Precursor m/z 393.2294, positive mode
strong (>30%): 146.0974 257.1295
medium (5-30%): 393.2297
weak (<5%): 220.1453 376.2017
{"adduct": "[M+H]+", "formula": "C23H28N4O2", "smiles": "CC(C(=O)Nc1ccc(N2CCCCC2)cc1C(N)=O)N1CCc2ccccc21", "instrument": "Bruker timsTOF Pro 2", "collision_energy": "20 eV", "ccs": "203.9"}
